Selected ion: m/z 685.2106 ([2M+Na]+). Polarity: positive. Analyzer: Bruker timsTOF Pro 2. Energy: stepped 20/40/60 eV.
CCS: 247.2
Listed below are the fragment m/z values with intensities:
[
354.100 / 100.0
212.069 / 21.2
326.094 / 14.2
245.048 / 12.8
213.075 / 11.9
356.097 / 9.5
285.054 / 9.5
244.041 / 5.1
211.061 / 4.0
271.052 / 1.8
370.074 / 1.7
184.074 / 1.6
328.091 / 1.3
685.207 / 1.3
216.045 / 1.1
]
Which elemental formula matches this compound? C15H17N5O2S. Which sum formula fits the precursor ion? C30H34N10NaO4S2+. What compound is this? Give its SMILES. C=CCn1nnnc1SC1CCN(c2ccccc2OC)C1=O. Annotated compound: 1-(2-methoxyphenyl)-3-{[1-(prop-2-en-1-yl)-1H-1,2,3,4-tetrazol-5-yl]sulfanyl}pyrrolidin-2-one.
